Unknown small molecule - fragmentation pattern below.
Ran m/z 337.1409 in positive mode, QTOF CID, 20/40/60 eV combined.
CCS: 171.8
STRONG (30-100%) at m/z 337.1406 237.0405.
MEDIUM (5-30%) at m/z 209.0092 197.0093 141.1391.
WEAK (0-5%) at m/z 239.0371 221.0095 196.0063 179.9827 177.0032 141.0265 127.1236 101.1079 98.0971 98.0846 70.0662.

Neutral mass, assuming [M+H]+: 337.1409 - 1.0073 = 336.1336 Da.
Accurate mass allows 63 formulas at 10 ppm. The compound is C14H20ClF3N4 (+2.3 ppm, 5 rings plus double bonds).
Assigned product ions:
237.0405 C9H9ClF3N2+, loss of C5H12N2
209.0092 C7H5ClF3N2+, loss of C7H16N2
197.0093 C6H5ClF3N2+, loss of C8H16N2
141.1391 C8H17N2+, loss of C6H4ClF3N2
101.1079 C5H13N2+, loss of C9H8ClF3N2
Assign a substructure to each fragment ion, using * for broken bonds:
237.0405 *C(C)CNc1ncc(C(F)(F)F)cc1Cl
209.0092 *CNc1ncc(C(F)(F)F)cc1Cl
197.0093 *Nc1ncc(C(F)(F)F)cc1Cl
141.1391 *CC(C)N1CCN(C)CC1
The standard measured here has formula C14H20ClF3N4 and structure CC(CNc1ncc(C(F)(F)F)cc1Cl)N1CCN(C)CC1.
Note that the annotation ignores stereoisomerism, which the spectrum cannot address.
